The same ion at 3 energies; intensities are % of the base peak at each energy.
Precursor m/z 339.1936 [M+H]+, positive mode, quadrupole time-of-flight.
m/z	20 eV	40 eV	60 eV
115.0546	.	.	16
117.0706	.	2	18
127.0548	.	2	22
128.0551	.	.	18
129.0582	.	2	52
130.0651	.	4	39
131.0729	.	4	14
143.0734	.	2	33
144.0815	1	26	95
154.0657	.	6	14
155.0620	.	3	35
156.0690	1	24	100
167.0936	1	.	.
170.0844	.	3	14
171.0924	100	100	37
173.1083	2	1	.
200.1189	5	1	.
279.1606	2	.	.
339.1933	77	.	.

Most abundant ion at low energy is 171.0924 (C11H11N2+); at high energy it is 156.0690 (C10H8N2+).
What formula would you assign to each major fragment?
171.0924 C11H11N2+; 170.0844 C11H10N2+; 156.0690 C10H8N2+; 155.0620 C10H7N2+; 154.0657 C11H8N+
Proposed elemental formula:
C18H22N6O
Give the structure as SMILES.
O(C)C1CN(Cc2ccnn2-c2ccccc2C)CC1c1c[nH]nn1
What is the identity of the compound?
4-[(3S,4S)-4-methoxy-1-{[1-(2-methylphenyl)-1H-pyrazol-5-yl]methyl}pyrrolidin-3-yl]-1H-1,2,3-triazole
